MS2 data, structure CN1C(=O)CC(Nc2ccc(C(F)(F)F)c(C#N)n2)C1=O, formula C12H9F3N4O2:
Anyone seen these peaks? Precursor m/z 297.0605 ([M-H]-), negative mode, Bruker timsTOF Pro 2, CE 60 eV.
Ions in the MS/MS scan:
[74.0035|0.66; 88.0004|0.19; 94.0095|0.47; 119.0053|1.00; 126.0097|0.55; 139.0110|0.27; 146.0156|0.24; 165.0268|0.21; 166.0220|0.20; 172.0317|0.22; 185.0327|0.33; 186.0285|0.33]
CCS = 159.9
